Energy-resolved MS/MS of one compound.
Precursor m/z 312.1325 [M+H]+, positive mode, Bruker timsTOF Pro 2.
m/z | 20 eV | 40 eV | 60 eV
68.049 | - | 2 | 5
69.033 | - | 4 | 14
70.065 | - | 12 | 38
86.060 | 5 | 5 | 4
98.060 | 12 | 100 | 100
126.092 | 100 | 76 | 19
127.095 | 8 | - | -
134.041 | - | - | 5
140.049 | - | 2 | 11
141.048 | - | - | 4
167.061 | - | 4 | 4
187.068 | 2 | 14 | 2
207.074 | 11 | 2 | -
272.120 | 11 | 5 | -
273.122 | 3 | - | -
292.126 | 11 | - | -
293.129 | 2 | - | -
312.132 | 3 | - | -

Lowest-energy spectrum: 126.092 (C7H12NO+) on top. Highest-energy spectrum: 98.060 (C5H8NO+) on top.
List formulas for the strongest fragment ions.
292.126 C15H16F2N3O+; 272.120 C15H15FN3O+; 140.049 C10H6N+; 126.092 C7H12NO+; 98.060 C5H8NO+; 70.065 C4H8N+; 69.033 C4H5O+
Which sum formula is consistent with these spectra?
C15H16F3N3O
In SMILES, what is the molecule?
N#Cc1ccc(C(F)(F)F)c(NCCCN2CCCC2=O)c1
Known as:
3-{[3-(2-oxopyrrolidin-1-yl)propyl]amino}-4-(trifluoromethyl)benzonitrile
